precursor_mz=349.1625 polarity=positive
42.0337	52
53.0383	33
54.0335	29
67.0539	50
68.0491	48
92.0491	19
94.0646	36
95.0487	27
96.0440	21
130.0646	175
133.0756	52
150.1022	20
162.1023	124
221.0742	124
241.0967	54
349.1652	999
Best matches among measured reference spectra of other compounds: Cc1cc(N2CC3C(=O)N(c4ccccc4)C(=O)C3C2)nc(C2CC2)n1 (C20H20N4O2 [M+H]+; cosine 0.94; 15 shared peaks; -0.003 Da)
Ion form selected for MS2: [M+Na]+
Monoisotopic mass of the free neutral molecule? 326.1743
Formulas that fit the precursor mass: C13H23ClN8 (-0.4 ppm), C17H26O6 (+1.0 ppm), C10H26N6O4S (-1.1 ppm), C18H30OS2 (-1.6 ppm), C18H22N4O2 (-3.1 ppm); 16 CHNOPSFCl formulas within 5 ppm
From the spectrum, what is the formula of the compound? C18H22N4O2
Fragment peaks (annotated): 162.1023 C9H12N3+; 94.0646 C6H8N+; 68.0491 C4H6N+; 67.0539 C5H7+; 53.0383 C4H5+; 42.0337 C2H4N+
Inferred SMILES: O=C(CC1CCCC1)N1CCC(c2nc(-c3ccncc3)no2)C1
Compound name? 2-CYCLOPENTYL-1-{3-[3-(PYRIDIN-4-YL)-1,2,4-OXADIAZOL-5-YL]PYRROLIDIN-1-YL}ETHAN-1-ONE
Instrument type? Orbitrap ID-X
CE: NCE 20/60/75 merged
